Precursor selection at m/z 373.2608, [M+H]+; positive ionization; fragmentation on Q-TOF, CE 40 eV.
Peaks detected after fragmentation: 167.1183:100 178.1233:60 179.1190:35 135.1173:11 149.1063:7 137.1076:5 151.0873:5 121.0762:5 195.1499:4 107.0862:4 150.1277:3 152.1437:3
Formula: C21H32N4O2
Smiles: CCn1nccc1C1OCCC1CNC(=O)N1CC2C3CCC(C3)C2(C)C1
